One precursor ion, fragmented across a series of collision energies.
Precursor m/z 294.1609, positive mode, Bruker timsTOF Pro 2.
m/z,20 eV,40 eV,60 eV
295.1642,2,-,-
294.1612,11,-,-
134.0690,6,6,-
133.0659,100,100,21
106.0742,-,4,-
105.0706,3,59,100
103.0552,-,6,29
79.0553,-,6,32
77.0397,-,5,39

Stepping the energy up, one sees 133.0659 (C9H9O+) lose its lead to 105.0706 (C8H9+).
What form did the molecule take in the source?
[M+H]+
Key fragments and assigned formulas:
133.0659 C9H9O+, 105.0706 C8H9+, 103.0552 C8H7+, 77.0397 C6H5+
Neutral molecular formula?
C18H19N3O
What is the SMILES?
Cc1ccc(C(=O)N(CCC#N)Cc2ccccn2)cc1C
Name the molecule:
N-(2-cyanoethyl)-3,4-dimethyl-N-[(pyridin-2-yl)methyl]benzamide
